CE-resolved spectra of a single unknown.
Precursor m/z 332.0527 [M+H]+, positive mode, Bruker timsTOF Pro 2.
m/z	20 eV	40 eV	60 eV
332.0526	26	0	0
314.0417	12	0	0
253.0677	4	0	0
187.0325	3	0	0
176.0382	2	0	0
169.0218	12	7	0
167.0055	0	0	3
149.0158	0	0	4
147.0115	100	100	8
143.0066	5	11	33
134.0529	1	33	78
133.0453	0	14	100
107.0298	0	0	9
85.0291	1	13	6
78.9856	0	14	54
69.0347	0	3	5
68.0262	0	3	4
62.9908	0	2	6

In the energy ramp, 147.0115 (C5H7O3S+) starts as the base peak and 133.0453 (C9H6F+) ends as it.
fragments: 314.0417 C14H14ClFNO2S+, 169.0218 C9H7ClF+, 147.0115 C5H7O3S+, 143.0066 C7H5ClF+, 134.0529 C9H7F+, 133.0453 C9H6F+, 78.9856 CH3O2S+
formula: C14H15ClFNO3S
smiles: CS(=O)(=O)C1(C(=O)NC2CC2c2c(F)cccc2Cl)CC1
name: N-[(1R,2S)-2-(2-chloro-6-fluorophenyl)cyclopropyl]-1-methanesulfonylcyclopropane-1-carboxamide
